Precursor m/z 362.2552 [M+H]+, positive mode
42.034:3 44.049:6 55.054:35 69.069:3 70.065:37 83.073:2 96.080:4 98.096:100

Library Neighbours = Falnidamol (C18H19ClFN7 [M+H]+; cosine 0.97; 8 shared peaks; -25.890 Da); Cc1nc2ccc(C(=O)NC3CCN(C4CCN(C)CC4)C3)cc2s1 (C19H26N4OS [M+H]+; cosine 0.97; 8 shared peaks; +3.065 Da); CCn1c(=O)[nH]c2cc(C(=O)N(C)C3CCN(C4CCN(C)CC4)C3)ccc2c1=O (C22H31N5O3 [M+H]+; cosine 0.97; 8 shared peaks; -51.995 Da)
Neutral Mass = 361.2478
Candidate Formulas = C19H31N5O2 (+0.4 ppm), C16H32FN5O3 (-2.8 ppm), C14H31F4N5O (+4.0 ppm), C18H36ClN3O2 (-4.7 ppm); 8 CHNOPSFCl formulas within 5 ppm
Formula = C19H31N5O2
Fragments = 98.096 C6H12N+; 70.065 C4H8N+; 55.054 C4H7+
Smiles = CN1CCC(N2CCC(CCNC(=O)c3ccc(C(N)=O)[nH]3)CC2)CC1
Instrument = Orbitrap ID-X
Collision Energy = NCE 60
